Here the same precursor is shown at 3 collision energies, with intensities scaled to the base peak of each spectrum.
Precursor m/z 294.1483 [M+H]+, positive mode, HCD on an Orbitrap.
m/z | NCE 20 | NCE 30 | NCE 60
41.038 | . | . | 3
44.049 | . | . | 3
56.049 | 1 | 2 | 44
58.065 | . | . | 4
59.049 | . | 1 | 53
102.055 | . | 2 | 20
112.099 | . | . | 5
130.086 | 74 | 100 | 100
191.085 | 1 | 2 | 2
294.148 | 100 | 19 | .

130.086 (C6H12NO2+) becomes the base peak at high energy, while 294.148 (C11H24N3O4S+) holds that role at low energy.
{"fragments": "130.086 C6H12NO2+; 102.055 C4H8NO2+; 59.049 C3H7O+; 56.049 C3H6N+", "formula": "C11H23N3O4S", "smiles": "CCOCC(=O)NCCN1CCN(S(C)(=O)=O)CC1"}
